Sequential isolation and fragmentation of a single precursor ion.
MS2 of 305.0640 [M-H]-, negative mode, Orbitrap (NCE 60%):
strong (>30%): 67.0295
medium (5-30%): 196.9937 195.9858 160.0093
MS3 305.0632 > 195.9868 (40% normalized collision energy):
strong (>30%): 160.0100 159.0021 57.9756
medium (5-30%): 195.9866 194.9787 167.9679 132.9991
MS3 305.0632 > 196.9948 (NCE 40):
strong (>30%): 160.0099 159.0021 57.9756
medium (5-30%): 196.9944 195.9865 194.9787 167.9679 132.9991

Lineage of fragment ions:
C14H14ClN4S- -(C6H9N2)-> C8H5ClN2S-
C14H14ClN4S- -(C6H8N2)-> C8H6ClN2S-
Formula: C14H15ClN4S
Smiles: Cc1cc(Cl)cc2sc(NCCCn3ccnc3)nc12
